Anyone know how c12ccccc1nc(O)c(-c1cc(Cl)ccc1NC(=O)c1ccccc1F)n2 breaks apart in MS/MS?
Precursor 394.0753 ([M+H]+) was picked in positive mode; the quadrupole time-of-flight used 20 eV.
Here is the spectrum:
high (above 30% of base peak): 123.024 [C7H4FO+]	394.077 [C21H14ClFN3O2+] | mid (5-30%): 376.065 [C21H12ClFN3O+]	254.048 [C14H9ClN3+] | low (below 5%): 95.028 [C6H4F+]
